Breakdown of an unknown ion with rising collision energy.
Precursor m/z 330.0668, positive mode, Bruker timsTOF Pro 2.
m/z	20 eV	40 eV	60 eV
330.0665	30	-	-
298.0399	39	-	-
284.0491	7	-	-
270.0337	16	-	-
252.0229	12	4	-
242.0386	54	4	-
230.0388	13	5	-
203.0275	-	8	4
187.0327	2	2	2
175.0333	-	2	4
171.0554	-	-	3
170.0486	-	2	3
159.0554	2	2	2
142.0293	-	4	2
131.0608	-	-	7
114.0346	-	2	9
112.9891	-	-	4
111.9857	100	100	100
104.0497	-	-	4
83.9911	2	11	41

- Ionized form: [M+H]+
- Assign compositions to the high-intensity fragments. 298.0399 C13H8N5O2S+; 111.9857 C4H2NOS+; 83.9911 C3H2NS+
- Neutral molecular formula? C14H11N5O3S
- What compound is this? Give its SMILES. COC(=O)c1cn(-c2cccc(NC(=O)c3cscn3)c2)nn1
